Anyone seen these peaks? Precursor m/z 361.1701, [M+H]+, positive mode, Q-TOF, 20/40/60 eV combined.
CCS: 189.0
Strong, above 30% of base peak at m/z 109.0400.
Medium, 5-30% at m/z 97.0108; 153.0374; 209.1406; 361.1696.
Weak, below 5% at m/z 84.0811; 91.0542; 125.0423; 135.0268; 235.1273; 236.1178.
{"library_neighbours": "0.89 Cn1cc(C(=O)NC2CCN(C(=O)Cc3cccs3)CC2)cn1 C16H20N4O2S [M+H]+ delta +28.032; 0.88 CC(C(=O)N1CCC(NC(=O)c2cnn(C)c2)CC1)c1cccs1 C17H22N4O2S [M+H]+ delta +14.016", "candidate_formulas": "C15H25FN4O3S (-0.9 ppm), C15H31ClFO4P (-1.2 ppm), C18H24N4O2S (+2.3 ppm), C11H27ClFN6O2P (+6.3 ppm), C16H23F3N4S (+9.1 ppm); 73 CHNOPSFCl formulas within 10 ppm", "formula": "C18H24N4O2S", "name": "1-methyl-N-{1-[4-(thiophen-2-yl)butanoyl]piperidin-4-yl}-1H-pyrazole-4-carboxamide", "smiles": "s1cccc1CCCC(=O)N1CCC(NC(=O)c2cnn(C)c2)CC1"}
